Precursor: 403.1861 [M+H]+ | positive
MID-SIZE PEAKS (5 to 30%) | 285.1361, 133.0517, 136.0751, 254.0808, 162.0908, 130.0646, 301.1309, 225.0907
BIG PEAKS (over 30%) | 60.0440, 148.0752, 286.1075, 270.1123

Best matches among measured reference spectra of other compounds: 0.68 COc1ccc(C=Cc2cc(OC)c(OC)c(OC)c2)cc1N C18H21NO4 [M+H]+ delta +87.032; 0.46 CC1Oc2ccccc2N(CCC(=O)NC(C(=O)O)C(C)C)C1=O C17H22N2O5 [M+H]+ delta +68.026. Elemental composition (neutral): C21H26N2O6. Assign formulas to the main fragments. 270.1123 C16H16NO3+; 148.0752 C9H10NO+; 60.0440 C2H6NO+. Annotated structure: COc1ccc(C=Cc2cc(OC)c(OC)c(OC)c2)cc1NC(=O)C(N)CO. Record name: Ombrabulin. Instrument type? Orbitrap ID-X. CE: 60% (normalized).
